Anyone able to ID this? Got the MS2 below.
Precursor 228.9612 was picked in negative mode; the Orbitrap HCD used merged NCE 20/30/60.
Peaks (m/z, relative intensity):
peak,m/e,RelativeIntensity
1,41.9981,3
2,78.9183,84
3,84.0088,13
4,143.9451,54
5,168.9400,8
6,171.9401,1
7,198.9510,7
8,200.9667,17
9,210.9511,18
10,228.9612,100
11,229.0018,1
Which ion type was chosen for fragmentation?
[M-H]-
Which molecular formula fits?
C7H7BrN2O2
What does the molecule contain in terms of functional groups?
lactam, alcohol, aryl bromide
SMILES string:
O=C1NCC(O)n2cc(Br)cc21
Compound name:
Mukanadin C
Which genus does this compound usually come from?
Agelas
